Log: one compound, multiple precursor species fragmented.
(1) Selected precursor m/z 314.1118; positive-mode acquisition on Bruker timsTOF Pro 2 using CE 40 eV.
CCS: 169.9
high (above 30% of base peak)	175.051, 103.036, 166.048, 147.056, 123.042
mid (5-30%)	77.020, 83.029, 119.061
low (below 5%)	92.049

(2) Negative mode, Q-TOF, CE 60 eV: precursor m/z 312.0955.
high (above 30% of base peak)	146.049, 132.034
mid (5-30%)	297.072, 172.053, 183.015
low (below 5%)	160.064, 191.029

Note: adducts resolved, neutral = 313.1045 from 314.1118 as [M+H]+; 313.1028 from 312.0955 as [M-H]-.
Candidate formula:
C14H14F3N3O2
Major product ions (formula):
from the [M-H]- precursor, 297.072 C13H10F3N3O2-; 146.049 C8H6N2O-
SMILES:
Cn1c(=O)[nH]c2ccc(C(=O)N3CCC(C(F)(F)F)C3)cc21
